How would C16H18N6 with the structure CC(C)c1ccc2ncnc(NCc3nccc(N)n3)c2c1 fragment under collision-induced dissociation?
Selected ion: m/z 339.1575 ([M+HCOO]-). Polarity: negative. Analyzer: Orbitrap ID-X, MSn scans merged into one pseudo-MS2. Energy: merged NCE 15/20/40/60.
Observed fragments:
small, <5%: 184.0878 251.1301
medium, 5-30%: 44.9977 67.0300 94.0410
large, >30%: 293.1522
